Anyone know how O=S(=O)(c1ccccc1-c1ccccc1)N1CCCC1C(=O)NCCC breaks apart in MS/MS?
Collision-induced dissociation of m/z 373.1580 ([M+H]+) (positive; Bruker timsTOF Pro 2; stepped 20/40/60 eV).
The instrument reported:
70.0655 ... 54,
152.0627 ... 48,
153.0706 ... 93,
168.0578 ... 23,
200.0296 ... 15,
217.0324 ... 69,
286.0902 ... 100,
373.1587 ... 30
CCS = 180.9
